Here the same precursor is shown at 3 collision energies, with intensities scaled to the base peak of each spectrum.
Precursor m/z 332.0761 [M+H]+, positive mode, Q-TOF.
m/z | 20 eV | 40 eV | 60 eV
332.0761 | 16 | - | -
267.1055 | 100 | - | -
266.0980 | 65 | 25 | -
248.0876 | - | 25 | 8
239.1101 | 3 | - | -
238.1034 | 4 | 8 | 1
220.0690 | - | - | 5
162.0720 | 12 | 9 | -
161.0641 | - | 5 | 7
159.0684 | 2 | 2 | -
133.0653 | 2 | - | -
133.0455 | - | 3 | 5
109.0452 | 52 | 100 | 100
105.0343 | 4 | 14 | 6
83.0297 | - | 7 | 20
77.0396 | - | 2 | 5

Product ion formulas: 109.0452 C7H6F+
Write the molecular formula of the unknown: C17H14FNO3S
Give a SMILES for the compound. O=S(=O)(Cc1cccc(F)c1)Cc1cc(-c2ccccc2)on1
